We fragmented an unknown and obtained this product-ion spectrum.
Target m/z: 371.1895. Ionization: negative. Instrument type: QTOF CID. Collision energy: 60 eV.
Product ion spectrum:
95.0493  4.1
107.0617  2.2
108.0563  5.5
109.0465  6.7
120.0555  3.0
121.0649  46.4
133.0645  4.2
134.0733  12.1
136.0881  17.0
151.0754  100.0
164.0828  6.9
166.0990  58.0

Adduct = [M-H]-
Formula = C20H25FN4O2
Smiles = c1(C2CCCO2)cc(NC(=O)N2CCCC2Cc2cccc(F)c2)n(C)n1
